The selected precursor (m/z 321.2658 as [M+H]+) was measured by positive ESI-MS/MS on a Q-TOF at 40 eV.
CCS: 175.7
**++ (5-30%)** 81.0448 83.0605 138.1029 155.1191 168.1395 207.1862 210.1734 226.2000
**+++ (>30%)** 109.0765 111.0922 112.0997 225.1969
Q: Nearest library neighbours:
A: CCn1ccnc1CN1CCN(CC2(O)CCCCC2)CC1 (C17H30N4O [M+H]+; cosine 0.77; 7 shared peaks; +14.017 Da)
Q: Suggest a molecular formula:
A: C18H32N4O
Q: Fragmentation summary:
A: 225.1969 C13H25N2O+, 210.1734 C12H22N2O+, 207.1862 C13H23N2+, 138.1029 C7H12N3+, 112.0997 C6H12N2+, 111.0922 C6H11N2+, 109.0765 C6H9N2+, 81.0448 C4H5N2+
Q: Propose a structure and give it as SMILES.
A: CCn1ccnc1CN1CCN(CC2(O)CCCCC2)CC1C
